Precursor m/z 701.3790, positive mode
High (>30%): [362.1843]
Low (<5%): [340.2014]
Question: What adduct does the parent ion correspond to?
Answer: [2M+Na]+
Question: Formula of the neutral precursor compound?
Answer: C20H25N3O2
Question: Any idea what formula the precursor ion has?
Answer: C40H50N6NaO4+
Question: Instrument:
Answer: Bruker timsTOF Pro 2
Question: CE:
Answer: 40 eV
Question: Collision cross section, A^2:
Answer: 276.7
